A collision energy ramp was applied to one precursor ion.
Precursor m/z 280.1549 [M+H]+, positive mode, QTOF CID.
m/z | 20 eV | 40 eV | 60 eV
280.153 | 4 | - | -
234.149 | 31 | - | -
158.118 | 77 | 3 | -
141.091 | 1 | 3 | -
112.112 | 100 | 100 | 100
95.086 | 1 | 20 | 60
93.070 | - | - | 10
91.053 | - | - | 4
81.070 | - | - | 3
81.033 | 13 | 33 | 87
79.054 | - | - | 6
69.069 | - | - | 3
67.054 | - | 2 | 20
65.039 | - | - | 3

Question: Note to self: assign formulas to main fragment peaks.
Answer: 234.149 C14H20NO2+, 158.118 C8H16NO2+, 112.112 C7H14N+, 95.086 C7H11+, 81.033 C5H5O+, 67.054 C5H7+
Question: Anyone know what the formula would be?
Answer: C15H21NO4
Question: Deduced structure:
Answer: O=C(CCc1ccco1)NC1(C(=O)O)CCCCCC1
